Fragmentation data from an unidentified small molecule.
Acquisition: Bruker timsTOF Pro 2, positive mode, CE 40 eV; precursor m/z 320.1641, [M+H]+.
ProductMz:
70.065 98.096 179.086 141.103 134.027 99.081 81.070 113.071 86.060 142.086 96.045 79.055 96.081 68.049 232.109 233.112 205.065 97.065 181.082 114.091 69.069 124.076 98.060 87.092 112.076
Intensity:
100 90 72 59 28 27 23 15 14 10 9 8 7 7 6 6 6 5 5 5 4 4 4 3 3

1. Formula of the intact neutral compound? C13H25N3O4S
2. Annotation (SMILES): O=C(NCCC1CCOC1)N1CCC(S(=O)(=O)NCC)C1
